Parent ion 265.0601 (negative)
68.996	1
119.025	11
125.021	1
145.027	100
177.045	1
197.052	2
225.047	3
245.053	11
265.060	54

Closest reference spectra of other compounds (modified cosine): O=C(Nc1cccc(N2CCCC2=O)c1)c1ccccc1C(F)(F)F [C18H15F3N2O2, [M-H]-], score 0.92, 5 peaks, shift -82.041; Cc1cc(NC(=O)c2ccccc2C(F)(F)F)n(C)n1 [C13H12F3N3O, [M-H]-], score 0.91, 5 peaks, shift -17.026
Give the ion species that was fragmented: [M-H]-
Which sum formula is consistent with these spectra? C13H9F3N2O
Structure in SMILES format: c1ncccc1NC(=O)c1ccccc1C(F)(F)F
Instrument: Bruker timsTOF Pro 2
Which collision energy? stepped 20/40/60 eV
Collision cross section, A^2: 152.5
